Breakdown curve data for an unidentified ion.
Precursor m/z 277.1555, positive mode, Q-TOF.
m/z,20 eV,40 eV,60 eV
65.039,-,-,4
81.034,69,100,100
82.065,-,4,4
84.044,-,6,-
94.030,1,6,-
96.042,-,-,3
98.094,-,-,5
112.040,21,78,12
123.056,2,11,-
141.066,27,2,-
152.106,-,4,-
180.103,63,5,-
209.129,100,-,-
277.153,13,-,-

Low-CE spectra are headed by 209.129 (C11H17N2O2+); high-CE spectra are headed by 81.034 (C5H5O+).
- Precursor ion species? [M+H]+
- Peak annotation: 209.129 C11H17N2O2+; 180.103 C10H14NO2+; 141.066 C6H9N2O2+; 123.056 C6H7N2O+; 112.040 C5H6NO2+; 81.034 C5H5O+
- Formula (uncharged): C15H20N2O3
- Please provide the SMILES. O=C(NC1CCCC1)C1CC(=O)N(Cc2ccco2)C1
